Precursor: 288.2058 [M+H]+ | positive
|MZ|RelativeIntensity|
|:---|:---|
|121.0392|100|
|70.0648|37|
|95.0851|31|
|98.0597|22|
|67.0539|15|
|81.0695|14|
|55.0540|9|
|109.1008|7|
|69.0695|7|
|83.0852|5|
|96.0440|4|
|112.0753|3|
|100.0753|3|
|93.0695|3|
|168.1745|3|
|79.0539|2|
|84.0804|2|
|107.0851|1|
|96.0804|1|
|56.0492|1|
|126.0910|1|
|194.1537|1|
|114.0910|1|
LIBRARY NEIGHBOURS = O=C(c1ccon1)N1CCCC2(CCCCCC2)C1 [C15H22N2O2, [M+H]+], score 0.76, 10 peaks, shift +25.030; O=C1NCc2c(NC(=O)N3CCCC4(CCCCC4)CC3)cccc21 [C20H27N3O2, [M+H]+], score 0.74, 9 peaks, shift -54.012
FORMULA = C17H25N3O
FRAGMENTS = 121.0392 C6H5N2O+; 98.0597 C5H8NO+; 95.0851 C7H11+; 70.0648 C4H8N+; 67.0539 C5H7+
DIAGNOSTIC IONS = 70.0648 = pyrrolinium (proline/pyrrolidine immonium)
SMILES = O=C(Nc1ccncc1)N1CCCC1CC1CCCCC1
INSTRUMENT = Orbitrap ID-X
COLLISION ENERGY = NCE 60
